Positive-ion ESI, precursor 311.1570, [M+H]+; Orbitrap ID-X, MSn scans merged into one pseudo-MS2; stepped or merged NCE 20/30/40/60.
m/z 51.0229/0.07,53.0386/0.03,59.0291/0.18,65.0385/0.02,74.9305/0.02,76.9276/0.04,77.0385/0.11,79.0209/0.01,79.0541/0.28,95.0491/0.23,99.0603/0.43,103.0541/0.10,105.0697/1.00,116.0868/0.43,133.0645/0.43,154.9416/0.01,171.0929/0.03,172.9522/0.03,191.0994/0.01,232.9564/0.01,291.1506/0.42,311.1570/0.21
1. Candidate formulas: C16H20F2N2O2 (+1.4 ppm), C13H21F3N2O3 (-2.3 ppm), C10H22N4O7 (+2.8 ppm); 14 CHNOPSFCl formulas within 5 ppm
2. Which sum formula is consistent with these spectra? C16H20F2N2O2
3. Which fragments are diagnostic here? 77.0385 = phenyl
4. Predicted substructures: urea, benzene ring
5. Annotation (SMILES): O=C(NCc1ccc2c(c1)COC2)NC1CCC(F)(F)CC1
